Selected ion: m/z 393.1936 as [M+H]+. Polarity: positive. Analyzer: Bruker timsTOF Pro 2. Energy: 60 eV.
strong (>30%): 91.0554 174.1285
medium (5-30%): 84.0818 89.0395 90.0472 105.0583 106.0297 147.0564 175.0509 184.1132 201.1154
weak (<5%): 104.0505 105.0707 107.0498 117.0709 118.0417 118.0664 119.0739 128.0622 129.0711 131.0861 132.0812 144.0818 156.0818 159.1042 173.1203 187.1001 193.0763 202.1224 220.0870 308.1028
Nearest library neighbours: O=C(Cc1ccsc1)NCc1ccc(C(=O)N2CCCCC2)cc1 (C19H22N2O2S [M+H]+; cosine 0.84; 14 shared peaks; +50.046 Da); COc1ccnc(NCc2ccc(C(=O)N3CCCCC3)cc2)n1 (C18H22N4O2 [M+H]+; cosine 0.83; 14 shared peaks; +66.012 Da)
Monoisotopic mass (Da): 392.1848
Which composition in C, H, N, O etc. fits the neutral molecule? C22H24N4O3
Diagnostic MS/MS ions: 91.0554 = benzyl/tropylium; 84.0818 = tetrahydropyridinium (piperidine type)
Please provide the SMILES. c1cc(CNC(=O)c2cc(C)nc3onc(C)c23)ccc1C(=O)N1CCCCC1
Give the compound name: 3,6-dimethyl-N-{[4-(piperidine-1-carbonyl)phenyl]methyl}-[1,2]oxazolo[5,4-b]pyridine-4-carboxamide
